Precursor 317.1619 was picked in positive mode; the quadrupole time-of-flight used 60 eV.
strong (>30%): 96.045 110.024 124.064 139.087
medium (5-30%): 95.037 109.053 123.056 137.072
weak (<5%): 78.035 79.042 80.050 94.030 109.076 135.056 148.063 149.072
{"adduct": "[M+H]+", "fragments": "149.072 C8H9N2O+, 139.087 C7H11N2O+, 137.072 C7H9N2O+, 124.064 C6H8N2O+, 123.056 C6H7N2O+, 110.024 C5H4NO2+, 96.045 C5H6NO+, 80.050 C5H6N+", "formula": "C16H20N4O3", "groups": "amide; pyridine; pyrrolidine", "smiles": "n1cccc(OC2CCN(C(=O)c3cc(C)on3)C2)c1N(C)C"}
